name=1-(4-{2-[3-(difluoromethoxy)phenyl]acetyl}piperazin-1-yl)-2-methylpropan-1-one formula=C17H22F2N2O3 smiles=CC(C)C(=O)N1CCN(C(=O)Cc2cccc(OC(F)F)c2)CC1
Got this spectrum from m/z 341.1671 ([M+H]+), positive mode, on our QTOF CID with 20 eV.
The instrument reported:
# above 30% of base peak
271.1255,321.1609
# 5-30%
87.0919,157.1340,251.1187,273.1599,341.1668
# below 5%
157.0463,203.1178,301.1539
